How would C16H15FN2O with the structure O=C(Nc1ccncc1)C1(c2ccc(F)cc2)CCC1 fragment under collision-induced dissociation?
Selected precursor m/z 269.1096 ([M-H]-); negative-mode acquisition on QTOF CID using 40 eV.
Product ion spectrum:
strong (>30%): 121.0457 [C8H6F-] 135.0253 [C8H4FO-]
medium (5-30%): 241.0785 [C14H10FN2O-]
CCS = 164.6
